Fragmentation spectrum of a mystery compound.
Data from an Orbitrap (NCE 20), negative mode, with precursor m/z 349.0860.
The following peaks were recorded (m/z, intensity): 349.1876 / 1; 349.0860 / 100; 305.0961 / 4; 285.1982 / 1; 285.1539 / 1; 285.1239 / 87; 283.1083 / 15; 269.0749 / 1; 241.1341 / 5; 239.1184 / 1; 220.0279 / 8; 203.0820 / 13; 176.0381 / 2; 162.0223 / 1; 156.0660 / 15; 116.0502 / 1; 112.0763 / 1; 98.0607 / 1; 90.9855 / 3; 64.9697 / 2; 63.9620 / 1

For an [M-H]- ion, the uncharged species has mass 349.0860 + 1.0073 = 350.0933 Da.
Candidates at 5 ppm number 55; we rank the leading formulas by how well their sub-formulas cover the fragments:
C16H18N2O5S -1.0 ppm, 98%
C14H20F2N2O2S2 -0.4 ppm, 93%
C8H20ClFN6O4S -1.9 ppm, 92%
C9H24ClN4O4PS -3.3 ppm, 90%
m/z 241.1341 is explained by C16H18N2O5S as C15H17N2O-; no subformula of C14H20F2N2O2S2 matches it.
Since C16H18N2O5S explains more fragment intensity than any rival, it was chosen (-1.0 ppm, RDBE 9).
Going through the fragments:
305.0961 C15H17N2O3S-, loss of carbon dioxide (CO2)
285.1239 C16H17N2O3-, loss of sulfur dioxide (O2S)
283.1083 C16H15N2O3-, loss of H2O2S
241.1341 C15H17N2O-, loss of CO4S
220.0279 C7H10NO5S-, loss of C9H7N
203.0820 C11H11N2O2-, loss of C5H6O3S
156.0660 C7H10NO3-, loss of C9H7NO2S
Verdict: O=C(NC(Cc1c[nH]c2ccccc12)C(=O)O)C1CCS(=O)(=O)C1 (formula C16H18N2O5S).
Stereochemistry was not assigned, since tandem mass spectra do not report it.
